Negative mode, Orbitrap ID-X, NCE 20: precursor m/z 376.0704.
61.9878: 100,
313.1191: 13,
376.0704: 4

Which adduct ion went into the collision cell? [M+Cl]-. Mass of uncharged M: 341.1021. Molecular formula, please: C12H18F3N3O3S. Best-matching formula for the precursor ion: C12H18ClF3N3O3S-. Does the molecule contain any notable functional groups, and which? alcohol, sulfonamide, pyrazole, trifluoromethyl. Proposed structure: C1CN(S(=O)(=O)c2cnn(C)c2C)CCC(O)(C(F)(F)F)C1.
